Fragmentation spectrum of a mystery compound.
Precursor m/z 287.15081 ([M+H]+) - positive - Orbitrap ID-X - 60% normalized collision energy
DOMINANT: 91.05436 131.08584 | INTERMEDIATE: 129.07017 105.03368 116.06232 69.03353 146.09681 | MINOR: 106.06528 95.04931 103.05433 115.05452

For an [M+H]+ ion, the uncharged species has mass 287.15081 - 1.0073 = 286.1435 Da.
Formula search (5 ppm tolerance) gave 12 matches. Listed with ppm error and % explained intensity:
C15H18N4O2 +1.9 ppm, 100%
C12H19FN4O3 -2.0 ppm, 92%
C13H23N2O3P -3.8 ppm, 92%
The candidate C15H18N4O2 wins on explained fragment intensity; error +1.9 ppm, RDBE 9.
Assign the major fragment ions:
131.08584 C10H11+, loss of C5H8N4O2
129.07017 C10H9+, loss of C5H10N4O2
116.06232 C9H8+, loss of C6H11N4O2
91.05436 C7H7+, loss of C8H12N4O2; benzyl/tropylium
69.03353 C4H5O+, loss of C11H14N4O
Compound: C1CCN(C(=O)NCc2noc(C)n2)C1c1ccccc1; Formula: C15H18N4O2
